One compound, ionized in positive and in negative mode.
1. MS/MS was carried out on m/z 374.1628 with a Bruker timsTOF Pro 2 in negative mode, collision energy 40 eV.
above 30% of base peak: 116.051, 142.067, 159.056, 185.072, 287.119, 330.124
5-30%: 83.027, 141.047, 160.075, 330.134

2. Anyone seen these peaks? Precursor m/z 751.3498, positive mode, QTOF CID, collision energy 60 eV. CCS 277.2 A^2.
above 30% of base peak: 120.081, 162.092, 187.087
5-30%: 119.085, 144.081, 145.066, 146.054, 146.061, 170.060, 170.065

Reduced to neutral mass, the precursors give 375.1701 from 374.1628 as [M-H]-; 375.1713 from 751.3498 as [2M+H]+.
formula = C21H21N5O2
fragments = from the [M-H]- precursor, 330.124 C20H16N3O2-, 185.072 C11H9N2O-, 142.067 C10H8N-, 116.051 C8H6N-
smiles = CC(NC(=O)c1ccc2c(c1)CCC2)c1ccc(-n2cc(C(N)=O)nn2)cc1
